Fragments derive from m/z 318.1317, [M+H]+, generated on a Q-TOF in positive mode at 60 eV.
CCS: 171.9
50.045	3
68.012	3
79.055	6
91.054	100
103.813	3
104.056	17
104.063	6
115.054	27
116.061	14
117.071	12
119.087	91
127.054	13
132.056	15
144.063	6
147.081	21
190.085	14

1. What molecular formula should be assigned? C15H18F3NO3
2. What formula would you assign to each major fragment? 132.056 C9H8O+, 115.054 C9H7+, 91.054 C7H7+
3. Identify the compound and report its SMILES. Cc1cc2c(cc1C)OC(C(=O)NCCC(O)C(F)(F)F)C2
